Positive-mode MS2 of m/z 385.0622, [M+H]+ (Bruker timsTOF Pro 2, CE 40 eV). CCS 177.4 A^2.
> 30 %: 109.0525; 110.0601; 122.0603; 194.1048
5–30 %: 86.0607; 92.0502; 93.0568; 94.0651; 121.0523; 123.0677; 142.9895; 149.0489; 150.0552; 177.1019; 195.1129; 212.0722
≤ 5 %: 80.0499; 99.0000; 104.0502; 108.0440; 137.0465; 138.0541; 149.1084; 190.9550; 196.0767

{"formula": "C16H17ClN2O5S", "smiles": "CCNC(=O)COc1cccc(NS(=O)(=O)c2cccc(Cl)c2O)c1"}
